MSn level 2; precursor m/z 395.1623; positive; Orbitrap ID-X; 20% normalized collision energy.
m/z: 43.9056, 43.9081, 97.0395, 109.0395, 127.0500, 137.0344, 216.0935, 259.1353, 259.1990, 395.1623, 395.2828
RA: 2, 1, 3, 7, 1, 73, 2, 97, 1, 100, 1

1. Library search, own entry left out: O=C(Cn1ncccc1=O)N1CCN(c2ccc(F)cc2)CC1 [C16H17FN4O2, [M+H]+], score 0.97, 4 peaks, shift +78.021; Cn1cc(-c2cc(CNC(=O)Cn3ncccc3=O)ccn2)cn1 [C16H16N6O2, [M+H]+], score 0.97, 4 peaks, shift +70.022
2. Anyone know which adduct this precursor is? [M+H]+
3. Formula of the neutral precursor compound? C20H19FN6O2
4. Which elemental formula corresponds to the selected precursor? C20H20FN6O2+
5. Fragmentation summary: 259.1353 C14H16FN4+; 137.0344 C6H5N2O2+; 109.0395 C5H5N2O+
6. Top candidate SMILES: O=C(Cn1ncccc1=O)N1CCN(c2ncnc(-c3ccccc3)c2F)CC1
